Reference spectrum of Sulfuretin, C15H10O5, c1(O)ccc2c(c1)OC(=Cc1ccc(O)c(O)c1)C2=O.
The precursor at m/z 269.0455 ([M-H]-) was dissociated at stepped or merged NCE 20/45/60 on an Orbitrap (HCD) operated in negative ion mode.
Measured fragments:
above 30% of base peak: m/z 133.0288 [C8H5O2-] 269.0454 [C15H9O5-]
5-30%: m/z 91.0183 [C6H3O-] 135.0080 [C7H3O3-] 153.0186
below 5%: m/z 197.0598 [C13H9O2-] 213.0547 [C13H9O3-] 241.0497 [C14H9O4-]
